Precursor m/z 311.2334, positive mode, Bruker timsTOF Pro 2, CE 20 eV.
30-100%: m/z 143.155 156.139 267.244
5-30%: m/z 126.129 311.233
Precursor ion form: [M+H]+. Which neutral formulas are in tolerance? C10H30N8OS (-0.7 ppm), C17H30N2O3 (+1.5 ppm), C14H31FN2O4 (-2.1 ppm), C15H27FN6 (-6.4 ppm), C17H33ClF2 (+7.2 ppm); 11 CHNOPSFCl formulas within 10 ppm. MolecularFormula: C17H30N2O3. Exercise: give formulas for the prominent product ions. 267.244 C16H31N2O+, 156.139 C9H18NO+, 143.155 C8H19N2+. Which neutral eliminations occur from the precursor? CO2 (carbon dioxide) to 267.244. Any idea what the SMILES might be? CC(NC(=O)C1(C(=O)O)CCCCCC1)C1CCN(C)CC1.
